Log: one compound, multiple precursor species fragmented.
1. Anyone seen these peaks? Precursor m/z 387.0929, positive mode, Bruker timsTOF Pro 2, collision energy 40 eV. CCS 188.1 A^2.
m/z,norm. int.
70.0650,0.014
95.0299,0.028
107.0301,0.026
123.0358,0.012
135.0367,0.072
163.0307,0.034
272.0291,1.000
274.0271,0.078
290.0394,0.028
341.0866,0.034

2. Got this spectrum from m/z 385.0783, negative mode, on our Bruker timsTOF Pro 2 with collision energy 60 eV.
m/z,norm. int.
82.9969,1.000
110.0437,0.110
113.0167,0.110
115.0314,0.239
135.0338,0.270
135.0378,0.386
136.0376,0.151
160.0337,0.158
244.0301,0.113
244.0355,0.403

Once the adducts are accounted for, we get 386.0856 from 387.0929 as [M+H]+, 386.0856 from 385.0783 as [M-H]-.
1. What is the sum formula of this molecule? C18H15FN4O3S
2. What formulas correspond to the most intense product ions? from the [M-H]- precursor, 244.0355 C12H7FN3S-
3. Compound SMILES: O=C(O)C1CCCN1C(=O)c1nc(-c2cccs2)n(-c2cccc(F)c2)n1
